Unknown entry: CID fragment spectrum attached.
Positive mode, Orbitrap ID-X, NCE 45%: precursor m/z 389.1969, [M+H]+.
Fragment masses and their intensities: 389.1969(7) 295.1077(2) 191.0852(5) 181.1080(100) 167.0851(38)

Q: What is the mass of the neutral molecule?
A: 388.1899
Q: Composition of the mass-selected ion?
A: C23H25N4O2+
Q: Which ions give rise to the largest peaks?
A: 191.0852 C15H11+, 181.1080 C8H13N4O+, 167.0851 C13H11+
Q: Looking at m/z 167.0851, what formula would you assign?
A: C13H11+
Q: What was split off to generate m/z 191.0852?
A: C8H14N4O2
Q: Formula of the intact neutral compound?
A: C23H24N4O2
Q: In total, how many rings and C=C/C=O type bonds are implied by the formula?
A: 14
Q: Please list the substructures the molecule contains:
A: amide; aniline nitrogen; benzene ring; morpholine; pyrimidine
Q: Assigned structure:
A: O=C(CC(c1ccccc1)c1ccccc1)Nc1cc(N2CCOCC2)ncn1
